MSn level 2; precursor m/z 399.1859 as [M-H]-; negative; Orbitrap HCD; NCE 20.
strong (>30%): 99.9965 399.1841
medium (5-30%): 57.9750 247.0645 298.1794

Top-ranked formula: C21H28N4O2S
Which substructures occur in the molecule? amide, benzene ring
Canonical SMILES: CC(C)C1CCC(C(=O)NC(Cc2ccccc2)C(=O)Nc2nncs2)CC1
